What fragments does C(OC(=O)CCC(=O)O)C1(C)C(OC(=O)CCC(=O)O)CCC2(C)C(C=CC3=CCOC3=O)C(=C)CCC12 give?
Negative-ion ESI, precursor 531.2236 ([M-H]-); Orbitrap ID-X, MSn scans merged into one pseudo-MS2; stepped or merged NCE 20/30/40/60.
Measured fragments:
55.0187 : 93 <C3H3O->, 71.0136 : 6 <C3H3O2->, 99.0084 : 100 <C4H3O3->, 331.1902 : 3 <C20H27O4->, 431.2065 : 5 <C24H31O7->
